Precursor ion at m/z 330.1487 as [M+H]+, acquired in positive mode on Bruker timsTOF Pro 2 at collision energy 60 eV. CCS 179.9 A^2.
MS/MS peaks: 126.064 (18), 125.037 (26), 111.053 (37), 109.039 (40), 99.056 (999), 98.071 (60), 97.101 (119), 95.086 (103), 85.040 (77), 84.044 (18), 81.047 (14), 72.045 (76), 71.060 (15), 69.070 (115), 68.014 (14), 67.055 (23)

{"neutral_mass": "329.1409", "candidate_formulas": "C14H23N3O4S (+1.5 ppm), C16H24ClNO4 (+6.2 ppm), C9H21F2N7O2S (-9.5 ppm); 47 CHNOPSFCl formulas within 10 ppm", "formula": "C14H23N3O4S", "precursor_ion": "C14H24N3O4S+", "rdbe": "5", "smiles": "Cc1cc(NC(=O)CN(C)S(=O)(=O)CC2CCCCC2)no1"}
